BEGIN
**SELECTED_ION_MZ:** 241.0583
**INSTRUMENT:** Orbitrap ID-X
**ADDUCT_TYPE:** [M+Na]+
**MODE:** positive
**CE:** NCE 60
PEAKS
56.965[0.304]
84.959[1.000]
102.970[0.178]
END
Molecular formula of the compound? C11H10N2O3. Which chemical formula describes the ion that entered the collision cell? C11H10N2NaO3+.
